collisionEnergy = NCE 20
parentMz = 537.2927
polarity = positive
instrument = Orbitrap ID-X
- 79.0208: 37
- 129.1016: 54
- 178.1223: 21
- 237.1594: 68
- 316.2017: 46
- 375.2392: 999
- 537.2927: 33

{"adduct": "[M+H]+", "formula": "C26H40N4O8", "smiles": "Cc1cc(OCCCNCCC(N)=O)ccc1Cc1c(OC2OC(CO)C(O)C(O)C2O)n[nH]c1C(C)C"}
